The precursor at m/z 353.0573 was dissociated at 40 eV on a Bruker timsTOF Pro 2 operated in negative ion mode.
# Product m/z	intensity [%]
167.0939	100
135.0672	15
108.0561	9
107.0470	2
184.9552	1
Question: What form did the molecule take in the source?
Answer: [M-H]-
Question: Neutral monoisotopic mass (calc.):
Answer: 354.0650
Question: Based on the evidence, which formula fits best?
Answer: C15H16Cl2N4O2
Question: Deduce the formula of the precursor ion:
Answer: C15H15Cl2N4O2-
Question: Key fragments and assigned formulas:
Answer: 167.0939 C7H11N4O-; 135.0672 C6H7N4-; 108.0561 C5H6N3-
Question: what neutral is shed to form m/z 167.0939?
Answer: C8H4Cl2O
Question: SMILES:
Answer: c1ccc(CC(=O)N2CC(OC)C(c3c[nH]nn3)C2)c(Cl)c1Cl
